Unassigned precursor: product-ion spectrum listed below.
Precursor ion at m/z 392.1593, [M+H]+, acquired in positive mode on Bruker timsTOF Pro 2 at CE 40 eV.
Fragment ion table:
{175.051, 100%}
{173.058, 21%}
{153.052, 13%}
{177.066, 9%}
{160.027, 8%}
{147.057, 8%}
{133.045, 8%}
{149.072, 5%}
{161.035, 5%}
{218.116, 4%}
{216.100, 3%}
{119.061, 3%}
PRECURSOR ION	C20H21F3N3O2+
FRAGMENTS	177.066 C9H9N2O2+, 175.051 C9H7N2O2+, 173.058 C9H8F3+, 160.027 C8H4N2O2+, 133.045 C9H6F+
FORMULA	C20H20F3N3O2
RDBE	11
GROUPS	amide, methoxy, benzene ring, pyridine, pyrazole, trifluoromethyl
SMILES	CCN(CCc1ccc(C(F)(F)F)cc1)C(=O)c1cnn2c(OC)cccc12
